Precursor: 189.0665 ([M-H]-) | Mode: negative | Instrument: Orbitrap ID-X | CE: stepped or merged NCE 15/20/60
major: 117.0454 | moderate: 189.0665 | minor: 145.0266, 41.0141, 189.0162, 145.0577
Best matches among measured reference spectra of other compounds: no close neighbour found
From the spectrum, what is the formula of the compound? C10H10N2O2
Fragment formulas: 117.0454 C7H5N2-
What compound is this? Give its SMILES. C(CC(=O)O)n1cnc2ccccc21
